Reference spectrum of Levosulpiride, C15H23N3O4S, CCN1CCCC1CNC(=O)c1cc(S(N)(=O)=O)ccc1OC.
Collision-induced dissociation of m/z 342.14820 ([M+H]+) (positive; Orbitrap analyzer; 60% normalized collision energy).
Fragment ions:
peak 55.05392 41 <C4H7+>
peak 56.04917 78 <C3H6N+>
peak 58.06479 315 <C3H8N+>
peak 84.08034 535 <C5H10N+>
peak 98.09602 213 <C6H12N+>
peak 110.09607 34 <C7H12N+>
peak 112.11166 1000 <C7H14N+>
peak 214.01675 650 <C8H8NO4S+>
